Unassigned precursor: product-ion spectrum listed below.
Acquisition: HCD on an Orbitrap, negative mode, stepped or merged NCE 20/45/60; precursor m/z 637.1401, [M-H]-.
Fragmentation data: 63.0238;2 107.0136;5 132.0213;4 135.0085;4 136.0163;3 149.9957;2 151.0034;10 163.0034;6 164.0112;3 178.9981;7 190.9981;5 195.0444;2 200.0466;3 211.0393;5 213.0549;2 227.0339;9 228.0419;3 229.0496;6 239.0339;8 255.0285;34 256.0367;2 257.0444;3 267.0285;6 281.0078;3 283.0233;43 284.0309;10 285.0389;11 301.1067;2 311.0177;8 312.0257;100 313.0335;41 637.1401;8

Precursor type [M-H]-; M(neutral) = 637.1401 + 1.0073 = 638.1474 Da.
We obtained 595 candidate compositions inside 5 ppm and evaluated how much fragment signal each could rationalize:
C31H20F2N8O6 0.0 ppm, 100%
C34H32Cl2O8 -0.1 ppm, 100%
C33H32ClO9P +0.2 ppm, 100%
C28H30O17 -1.4 ppm, 100%
Candidate C28H30O17 preferred (-1.4 ppm, RDBE 14); candidates such as C34H32Cl2O8 achieve the same coverage only with more heteroatom kinds.
My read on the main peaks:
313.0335 C16H9O7-, loss of C12H20O10
312.0257 C16H8O7-, loss of C12H21O10
285.0389 C15H9O6-, loss of C13H20O11
284.0309 C15H8O6-, loss of C13H21O11
283.0233 C15H7O6-, loss of C13H22O11
255.0285 C14H7O5-, loss of C14H22O12
151.0034 C7H3O4-, loss of C21H26O13; flavonoid A-ring RDA ion (1,3A-)
Answer: C28H30O17, O=c1c(OC2OC(CO)C(O)C(O)C2OC2OC(CO)C(O)C(O)C2O)c(-c2ccc(O)cc2)oc2cc3c(c(O)c12)OCO3
